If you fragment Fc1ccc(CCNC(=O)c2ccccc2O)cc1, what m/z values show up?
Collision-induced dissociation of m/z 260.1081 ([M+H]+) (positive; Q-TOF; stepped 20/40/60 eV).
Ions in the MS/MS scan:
"65.0389","3"[C5H5+] "77.0389","46"[C6H5+] "93.0337","10"[C6H5O+] "95.0293","3"[C6H4F+] "97.0447","4"[C6H6F+] "101.0390","3"[C8H5+] "102.0467","4"[C8H6+] "103.0546","77"[C8H7+] "121.0290","100"[C7H5O2+] "123.0610","74"[C8H8F+] "140.0877","13"[C8H11FN+] "260.1088","61"[C15H15FNO2+]
